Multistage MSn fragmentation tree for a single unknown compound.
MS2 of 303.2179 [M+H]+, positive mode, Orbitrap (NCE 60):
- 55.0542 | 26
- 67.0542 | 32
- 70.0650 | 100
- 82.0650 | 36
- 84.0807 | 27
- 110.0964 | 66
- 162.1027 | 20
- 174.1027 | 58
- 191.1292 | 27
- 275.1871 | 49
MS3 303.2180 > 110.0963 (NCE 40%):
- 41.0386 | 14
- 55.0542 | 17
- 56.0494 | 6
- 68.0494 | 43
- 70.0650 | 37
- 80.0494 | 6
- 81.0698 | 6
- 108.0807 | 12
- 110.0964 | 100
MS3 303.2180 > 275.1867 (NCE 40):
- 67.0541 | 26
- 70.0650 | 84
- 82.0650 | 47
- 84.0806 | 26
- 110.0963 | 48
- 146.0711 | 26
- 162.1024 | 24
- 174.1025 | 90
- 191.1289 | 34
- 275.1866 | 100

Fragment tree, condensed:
C17H27N4O+ -(C10H15N3O)-> C7H12N+
C17H27N4O+ -(C2H4)-> C15H23N4O+
FORMULA	C17H26N4O
SMILES	c1nc(NC2CCN(C3CCOCC3)C2)cc(C2CCC2)n1
